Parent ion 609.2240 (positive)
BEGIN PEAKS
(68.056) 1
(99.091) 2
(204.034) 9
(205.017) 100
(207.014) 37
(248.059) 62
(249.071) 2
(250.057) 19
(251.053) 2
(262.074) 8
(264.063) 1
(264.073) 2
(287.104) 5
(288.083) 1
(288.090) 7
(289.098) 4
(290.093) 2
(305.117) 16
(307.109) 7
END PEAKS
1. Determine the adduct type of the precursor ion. [2M+H]+
2. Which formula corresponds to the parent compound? C15H17ClN4O
3. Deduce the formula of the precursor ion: C30H35Cl2N8O2+
4. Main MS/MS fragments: 305.117 C15H18ClN4O+, 288.090 C15H15ClN3O+, 262.074 C13H13ClN3O+, 248.059 C12H11ClN3O+, 205.017 C10H6ClN2O+
5. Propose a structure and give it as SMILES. CC1CNCCN1C(=O)c1ccn(-c2ccccc2Cl)n1
6. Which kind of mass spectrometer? Bruker timsTOF Pro 2
7. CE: 60 eV
8. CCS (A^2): 244.7
